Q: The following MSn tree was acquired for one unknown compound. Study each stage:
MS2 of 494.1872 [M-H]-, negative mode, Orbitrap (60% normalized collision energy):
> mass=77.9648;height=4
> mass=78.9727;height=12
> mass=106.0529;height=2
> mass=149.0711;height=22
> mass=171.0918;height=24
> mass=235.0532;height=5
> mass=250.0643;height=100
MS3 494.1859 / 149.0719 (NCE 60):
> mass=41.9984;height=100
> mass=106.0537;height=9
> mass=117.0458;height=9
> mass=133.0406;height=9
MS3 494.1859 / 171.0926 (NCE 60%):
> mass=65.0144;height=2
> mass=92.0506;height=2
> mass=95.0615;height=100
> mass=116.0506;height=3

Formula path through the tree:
C25H28N5O4S-, minus C17H19N3O3S gives C8H9N2O-
C25H28N5O4S-, minus C14H17N3O4S gives C11H11N2-
1. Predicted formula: C25H29N5O4S
2. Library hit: 1-[(3,5-DIMETHYL-1-PHENYL-1H-PYRAZOL-4-YL)SULFONYL]-N-(4-ACETAMIDOPHENYL)PIPERIDINE-4-CARBOXAMIDE
3. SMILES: CC(=O)Nc1ccc(NC(=O)C2CCN(S(=O)(=O)c3c(C)nn(-c4ccccc4)c3C)CC2)cc1
